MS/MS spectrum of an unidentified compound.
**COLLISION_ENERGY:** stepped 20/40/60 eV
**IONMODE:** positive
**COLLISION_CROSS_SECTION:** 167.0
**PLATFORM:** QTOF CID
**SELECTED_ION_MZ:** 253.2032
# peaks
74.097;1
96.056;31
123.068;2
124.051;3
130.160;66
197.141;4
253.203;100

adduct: [M+H]+
neutral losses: C4H8 (butene) to 197.141
formula: C13H24N4O
smiles: CCCCN(CCCC)C(=O)Cc1nc(C)n[nH]1
